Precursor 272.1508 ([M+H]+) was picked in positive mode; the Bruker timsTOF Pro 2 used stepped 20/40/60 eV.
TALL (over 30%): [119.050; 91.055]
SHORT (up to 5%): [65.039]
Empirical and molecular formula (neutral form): C14H17N5O
PRECURSOR_FORMULA: C14H18N5O+
Neutral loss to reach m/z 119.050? C6H11N5
Suggested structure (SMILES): Cc1ccc(C(=O)NC(C)c2nnnn2C2CC2)cc1
